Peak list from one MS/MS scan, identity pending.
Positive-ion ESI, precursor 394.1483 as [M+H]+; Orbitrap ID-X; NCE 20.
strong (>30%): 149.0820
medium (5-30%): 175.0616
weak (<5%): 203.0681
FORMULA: C18H18F3N5O2
RDBE: 11
SMILES: Cc1cc2nccc(NC(=O)NCc3ccc(COCC(F)(F)F)cc3)n2n1
